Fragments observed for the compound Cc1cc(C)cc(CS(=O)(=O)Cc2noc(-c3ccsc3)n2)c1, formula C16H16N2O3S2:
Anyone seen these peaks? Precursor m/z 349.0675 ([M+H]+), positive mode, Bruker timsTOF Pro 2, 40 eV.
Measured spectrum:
strong (>30%): 119.086 [C9H11+]
medium (5-30%): 91.054 [C7H7+] 110.990
weak (<5%): 117.070 [C9H9+]
Collision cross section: 169.3
